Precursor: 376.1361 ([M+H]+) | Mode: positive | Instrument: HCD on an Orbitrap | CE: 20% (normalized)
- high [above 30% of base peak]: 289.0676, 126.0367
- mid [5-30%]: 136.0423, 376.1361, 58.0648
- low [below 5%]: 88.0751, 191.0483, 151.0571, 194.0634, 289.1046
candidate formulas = C15H25N3O4S2 (+0.5 ppm), C14H21F4NO6 (-4.5 ppm), C23H18FNO3 (+4.7 ppm); 46 CHNOPSFCl formulas within 5 ppm
formula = C15H25N3O4S2
fragments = 289.0676 C11H17N2O3S2+; 191.0483 C6H11N2O3S+; 151.0571 C9H11S+; 136.0423 C4H10NO2S+; 126.0367 C6H8NS+; 88.0751 C4H10NO+; 58.0648 C3H8N+
smiles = CC(C)(NS(C)(=O)=O)C(=O)NCC(c1cccs1)N1CCOCC1
